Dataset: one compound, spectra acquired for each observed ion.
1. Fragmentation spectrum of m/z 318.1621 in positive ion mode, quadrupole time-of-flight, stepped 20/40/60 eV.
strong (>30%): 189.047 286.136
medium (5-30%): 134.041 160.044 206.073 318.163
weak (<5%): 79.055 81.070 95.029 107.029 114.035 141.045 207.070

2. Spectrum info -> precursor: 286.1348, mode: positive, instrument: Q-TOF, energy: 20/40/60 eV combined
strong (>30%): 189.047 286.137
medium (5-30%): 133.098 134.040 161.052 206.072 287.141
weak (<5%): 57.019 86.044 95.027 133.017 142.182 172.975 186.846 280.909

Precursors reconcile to 317.1548 from 318.1621 as [M+H]+; 317.1537 from 286.1348 as [M+H-CH3OH]+.
FORMULA	C17H20FN3O2
FRAGMENTS	from the [M+H-CH3OH]+ precursor, 206.072 C10H9FN3O+; 189.047 C10H6FN2O+; 161.052 C9H6FN2+
SMILES	COC1CCCCC1NC(=O)c1ccn(-c2cccc(F)c2)n1
